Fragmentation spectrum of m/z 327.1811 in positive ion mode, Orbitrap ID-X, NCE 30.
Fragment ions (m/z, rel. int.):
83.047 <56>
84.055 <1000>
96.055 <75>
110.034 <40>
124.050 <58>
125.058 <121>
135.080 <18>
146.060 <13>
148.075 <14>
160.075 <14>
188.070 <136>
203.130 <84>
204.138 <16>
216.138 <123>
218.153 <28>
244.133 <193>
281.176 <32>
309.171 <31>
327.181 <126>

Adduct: [M+H]+
Formula: C18H22N4O2
Groups: amide; benzene ring; indole; imidazole
Name: N-(1H-imidazol-2-yl)-2-{[1-(3-methylbutyl)-1H-indol-4-yl]oxy}acetamide
Smiles: O(CC(=O)Nc1ncc[nH]1)c1cccc2c1ccn2CCC(C)C
